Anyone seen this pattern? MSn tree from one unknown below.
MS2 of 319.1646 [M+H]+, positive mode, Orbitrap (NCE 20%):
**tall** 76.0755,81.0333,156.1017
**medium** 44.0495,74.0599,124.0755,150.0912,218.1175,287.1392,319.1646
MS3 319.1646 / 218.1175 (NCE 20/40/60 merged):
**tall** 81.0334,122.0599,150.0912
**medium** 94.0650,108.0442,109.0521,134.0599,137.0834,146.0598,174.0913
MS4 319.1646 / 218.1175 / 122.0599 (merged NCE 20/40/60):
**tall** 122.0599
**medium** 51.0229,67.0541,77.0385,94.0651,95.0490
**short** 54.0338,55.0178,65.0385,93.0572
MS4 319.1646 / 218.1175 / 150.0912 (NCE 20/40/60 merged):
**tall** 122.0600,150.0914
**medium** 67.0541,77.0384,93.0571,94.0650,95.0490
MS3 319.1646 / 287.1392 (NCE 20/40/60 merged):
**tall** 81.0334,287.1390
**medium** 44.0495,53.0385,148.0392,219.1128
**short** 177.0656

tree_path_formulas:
C17H23N2O4+, minus CH4O gives C16H19N2O3+
Formula: C17H22N2O4
Smiles: CCOc1ccc(NC(=O)N(CCOC)Cc2ccoc2)cc1
